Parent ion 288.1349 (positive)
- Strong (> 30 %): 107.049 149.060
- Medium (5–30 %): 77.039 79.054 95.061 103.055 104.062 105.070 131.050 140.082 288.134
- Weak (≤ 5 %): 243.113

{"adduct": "[M+H]+", "candidate_formulas": "C8H17N9OS (-0.2 ppm), C15H17N3O3 (+2.2 ppm), C9H19F2N3O5 (-5.8 ppm); 28 CHNOPSFCl formulas within 10 ppm", "formula": "C15H17N3O3", "fragments": "149.060 C9H9O2+; 107.049 C7H7O+; 105.070 C8H9+", "diagnostic_ions": "77.039 = phenyl", "rdbe": "9", "name": "2-(4-{[2-(1H-pyrazol-1-yl)propanamido]methyl}phenyl)acetic acid", "smiles": "CC(C(=O)NCc1ccc(CC(=O)O)cc1)n1cccn1", "instrument": "Bruker timsTOF Pro 2", "collision_energy": "stepped 20/40/60 eV", "ccs": "162.3"}
